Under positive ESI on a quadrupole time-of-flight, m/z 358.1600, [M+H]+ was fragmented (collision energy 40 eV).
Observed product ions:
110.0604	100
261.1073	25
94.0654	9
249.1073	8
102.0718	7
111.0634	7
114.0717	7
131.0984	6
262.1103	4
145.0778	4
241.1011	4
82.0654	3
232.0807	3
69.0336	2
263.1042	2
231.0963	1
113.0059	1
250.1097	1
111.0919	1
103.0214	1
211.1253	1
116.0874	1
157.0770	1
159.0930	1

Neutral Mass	357.1522
Candidate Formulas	C16H24FN3O3S (+1.4 ppm), C12H23N9S2 (+2.6 ppm), C16H24F5NS (-6.3 ppm), C16H27ClF3NS (+6.3 ppm), C10H23N5O9 (+8.8 ppm); 64 CHNOPSFCl formulas within 10 ppm
Formula	C16H24FN3O3S
Fragments	261.1073 C11H18FN2O2S+, 110.0604 C6H8NO+, 94.0654 C6H8N+
Smiles	Cc1nc(CN2CC(F)CC2CNC(=O)C2(O)CCSC2)oc1C
